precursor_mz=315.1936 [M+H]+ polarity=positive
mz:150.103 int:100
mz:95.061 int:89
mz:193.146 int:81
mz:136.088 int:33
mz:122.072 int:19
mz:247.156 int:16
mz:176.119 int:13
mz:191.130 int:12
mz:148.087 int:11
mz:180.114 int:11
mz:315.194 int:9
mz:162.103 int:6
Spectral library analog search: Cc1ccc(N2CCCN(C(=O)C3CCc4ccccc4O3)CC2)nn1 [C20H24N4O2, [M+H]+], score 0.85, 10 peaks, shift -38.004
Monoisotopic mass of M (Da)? 314.1855
Which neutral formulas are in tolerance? C13H23FN6O2 (-1.0 ppm), C8H24ClFN10 (+1.7 ppm), C16H22N6O (+2.6 ppm), C15H29F3OS (-8.9 ppm); 23 CHNOPSFCl formulas within 10 ppm
Composition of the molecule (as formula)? C16H22N6O
MS2 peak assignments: 193.146 C10H17N4+; 150.103 C8H12N3+; 95.061 C5H7N2+
Q: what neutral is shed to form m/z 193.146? C6H6N2O
Inferred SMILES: Cc1ccc(N2CCCN(C(=O)C(C)n3cccn3)CC2)nn1
Which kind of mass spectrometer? Bruker timsTOF Pro 2
CE: 40 eV
Collision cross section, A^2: 164.2
